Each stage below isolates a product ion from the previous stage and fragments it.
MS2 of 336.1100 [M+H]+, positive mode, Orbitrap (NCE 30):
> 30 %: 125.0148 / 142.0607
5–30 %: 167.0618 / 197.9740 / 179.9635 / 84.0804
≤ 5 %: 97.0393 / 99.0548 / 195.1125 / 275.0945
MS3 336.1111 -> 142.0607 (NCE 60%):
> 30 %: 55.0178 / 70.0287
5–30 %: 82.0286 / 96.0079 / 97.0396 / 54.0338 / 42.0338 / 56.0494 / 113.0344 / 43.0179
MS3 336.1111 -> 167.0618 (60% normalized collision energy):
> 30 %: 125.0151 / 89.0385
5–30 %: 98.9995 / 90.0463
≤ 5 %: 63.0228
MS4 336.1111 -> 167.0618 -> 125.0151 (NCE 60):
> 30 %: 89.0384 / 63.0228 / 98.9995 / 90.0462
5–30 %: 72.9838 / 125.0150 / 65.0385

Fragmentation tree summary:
C16H19ClN3O3+ -(C11H11ClO)-> C5H8N3O2+
C16H19ClN3O3+ -(C6H7N3O3)-> C10H12Cl+ -(C3H6)-> C7H6Cl+
Question: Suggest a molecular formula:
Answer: C16H18ClN3O3
Question: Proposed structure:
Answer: CCCC(C(=O)NCc1cc(=O)[nH]c(=O)[nH]1)c1ccc(Cl)cc1
